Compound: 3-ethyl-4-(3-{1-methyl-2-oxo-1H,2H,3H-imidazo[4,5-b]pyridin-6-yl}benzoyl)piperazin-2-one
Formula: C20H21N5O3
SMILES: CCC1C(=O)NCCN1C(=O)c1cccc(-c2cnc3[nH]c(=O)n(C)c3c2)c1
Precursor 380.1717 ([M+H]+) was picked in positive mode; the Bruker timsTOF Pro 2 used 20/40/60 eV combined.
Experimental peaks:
[380.1737, 0.855] <C20H22N5O3+>
[352.1781, 0.253] <C19H22N5O2+>
[295.1194, 1.000] <C16H15N4O2+>
[252.0772, 0.483] <C14H10N3O2+>
[225.0888, 0.202]
[224.0821, 0.382] <C13H10N3O+>
[209.0591, 0.063]
[196.0854, 0.086]
[195.0537, 0.042]
[181.0747, 0.072]
[167.0631, 0.044] <C11H7N2+>
[154.0660, 0.080] <C11H8N+>
[144.0815, 0.035] <C10H10N+>
[142.0679, 0.045] <C10H8N+>
[140.0493, 0.062] <C10H6N+>
